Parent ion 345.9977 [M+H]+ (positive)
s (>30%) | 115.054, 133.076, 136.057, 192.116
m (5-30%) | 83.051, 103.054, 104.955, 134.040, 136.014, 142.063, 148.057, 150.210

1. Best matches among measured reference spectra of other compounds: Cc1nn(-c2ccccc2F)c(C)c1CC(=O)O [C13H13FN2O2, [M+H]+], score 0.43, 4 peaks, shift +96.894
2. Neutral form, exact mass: 344.9896
3. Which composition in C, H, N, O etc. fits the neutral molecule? C13H12ClNO4S2
4. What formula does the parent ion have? C13H13ClNO4S2+
5. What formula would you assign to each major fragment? 115.054 C9H7+, 103.054 C8H7+
6. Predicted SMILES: O=C(O)C(CNS(=O)(=O)c1ccc(Cl)s1)c1ccccc1
7. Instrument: Bruker timsTOF Pro 2
8. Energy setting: 60 eV
9. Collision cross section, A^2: 184.4
